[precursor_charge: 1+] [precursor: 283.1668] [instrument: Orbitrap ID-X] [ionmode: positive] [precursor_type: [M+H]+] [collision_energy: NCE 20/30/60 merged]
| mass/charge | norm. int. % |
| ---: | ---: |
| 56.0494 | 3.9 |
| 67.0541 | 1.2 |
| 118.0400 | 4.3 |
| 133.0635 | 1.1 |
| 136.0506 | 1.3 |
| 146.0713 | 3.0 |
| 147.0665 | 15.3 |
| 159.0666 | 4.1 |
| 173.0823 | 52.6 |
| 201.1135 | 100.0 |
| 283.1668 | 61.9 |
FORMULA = C15H18N6
SMILES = n1(C2CCCN(c3ncnc4[nH]ccc34)C2)cc(C)cn1
